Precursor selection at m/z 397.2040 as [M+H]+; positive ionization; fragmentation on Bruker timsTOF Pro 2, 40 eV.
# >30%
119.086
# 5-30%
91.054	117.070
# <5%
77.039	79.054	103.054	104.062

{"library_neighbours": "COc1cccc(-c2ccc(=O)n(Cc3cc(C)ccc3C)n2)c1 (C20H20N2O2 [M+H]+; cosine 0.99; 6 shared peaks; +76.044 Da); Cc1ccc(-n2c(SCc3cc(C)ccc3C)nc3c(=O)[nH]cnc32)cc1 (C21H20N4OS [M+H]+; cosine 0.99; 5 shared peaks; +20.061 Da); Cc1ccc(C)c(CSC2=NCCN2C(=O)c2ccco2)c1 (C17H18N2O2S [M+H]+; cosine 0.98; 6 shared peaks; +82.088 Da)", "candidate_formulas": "C16H30ClF5N2O (+0.1 ppm), C21H32O5S (-0.8 ppm), C22H25FN4O2 (+1.4 ppm), C14H29FN6O4S (+3.1 ppm), C12H26F2N10OS (-3.2 ppm); 80 CHNOPSFCl formulas within 10 ppm", "formula": "C22H25FN4O2", "fragments": "119.086 C9H11+, 117.070 C9H9+, 91.054 C7H7+", "smiles": "CCc1ccc(Cn2nnc(C(=O)NCCc3ccc(F)c(OC)c3)c2C)cc1", "name": "1-[(4-ethylphenyl)methyl]-N-[2-(4-fluoro-3-methoxyphenyl)ethyl]-5-methyl-1H-1,2,3-triazole-4-carboxamide"}
